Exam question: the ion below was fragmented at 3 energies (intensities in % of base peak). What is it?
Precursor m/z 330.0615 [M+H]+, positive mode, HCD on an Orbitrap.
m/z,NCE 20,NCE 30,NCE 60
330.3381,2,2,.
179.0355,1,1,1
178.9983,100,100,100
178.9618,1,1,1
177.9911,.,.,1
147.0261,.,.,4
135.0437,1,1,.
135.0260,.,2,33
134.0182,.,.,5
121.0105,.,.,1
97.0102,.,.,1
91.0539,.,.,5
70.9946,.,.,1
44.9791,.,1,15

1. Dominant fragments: 178.9983 C9H7S2+
2. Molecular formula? C17H15NO2S2
3. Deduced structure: COc1ccc(C(=O)NC(c2ccsc2)c2cccs2)cc1
